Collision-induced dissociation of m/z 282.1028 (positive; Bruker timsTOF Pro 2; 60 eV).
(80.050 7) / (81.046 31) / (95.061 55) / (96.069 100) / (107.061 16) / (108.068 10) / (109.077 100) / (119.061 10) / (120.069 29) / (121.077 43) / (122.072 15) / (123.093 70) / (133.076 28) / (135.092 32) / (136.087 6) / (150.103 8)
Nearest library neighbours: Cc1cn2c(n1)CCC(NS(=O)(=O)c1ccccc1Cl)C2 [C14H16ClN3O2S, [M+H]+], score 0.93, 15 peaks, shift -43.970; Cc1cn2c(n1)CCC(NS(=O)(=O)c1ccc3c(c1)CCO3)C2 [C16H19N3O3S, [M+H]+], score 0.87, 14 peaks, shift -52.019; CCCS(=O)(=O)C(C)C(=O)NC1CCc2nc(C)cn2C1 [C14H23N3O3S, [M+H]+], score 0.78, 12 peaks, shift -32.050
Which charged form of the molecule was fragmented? [M+H]+
MONOISOTOPIC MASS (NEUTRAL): 281.0946
Empirical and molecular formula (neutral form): C11H15N5O2S
Assigned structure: O=S(=O)(NC1CCc2nc(C)cn2C1)c1c[nH]cn1
